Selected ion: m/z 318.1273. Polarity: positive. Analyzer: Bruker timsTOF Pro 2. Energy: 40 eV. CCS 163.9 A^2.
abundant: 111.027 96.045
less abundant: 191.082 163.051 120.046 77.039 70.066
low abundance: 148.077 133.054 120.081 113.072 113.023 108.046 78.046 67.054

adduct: [M+H]+
formula: C16H19N3O2S
groups: urea, pyridine, pyrrolidine, thiophene
smiles: CC(NC(=O)N1CCC(Oc2cccnc2)C1)c1cccs1
